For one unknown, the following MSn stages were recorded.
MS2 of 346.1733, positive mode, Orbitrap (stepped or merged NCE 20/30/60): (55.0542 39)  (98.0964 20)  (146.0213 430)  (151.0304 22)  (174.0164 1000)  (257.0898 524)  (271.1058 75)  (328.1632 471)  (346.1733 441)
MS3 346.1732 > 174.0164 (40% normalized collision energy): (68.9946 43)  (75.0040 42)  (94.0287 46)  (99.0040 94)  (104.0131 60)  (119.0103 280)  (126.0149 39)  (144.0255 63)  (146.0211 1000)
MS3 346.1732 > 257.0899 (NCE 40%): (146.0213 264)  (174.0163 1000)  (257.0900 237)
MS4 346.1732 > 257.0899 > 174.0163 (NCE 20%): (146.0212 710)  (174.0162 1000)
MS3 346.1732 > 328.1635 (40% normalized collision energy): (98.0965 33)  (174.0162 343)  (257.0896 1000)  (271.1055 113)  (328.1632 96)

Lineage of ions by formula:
C16H23F3N3O2+ -(C9H20N2O)-> C7H3F3NO+
C16H23F3N3O2+ -(C4H11NO)-> C12H12F3N2O+ -(C5H9N)-> C7H3F3NO+
C16H23F3N3O2+ -(H2O)-> C16H21F3N3O+
Adduct: [M+H]+
Formula: C16H22F3N3O2
Smiles: CC1CN(C(=O)c2ccncc2C(F)(F)F)CCN1CC(C)(C)O
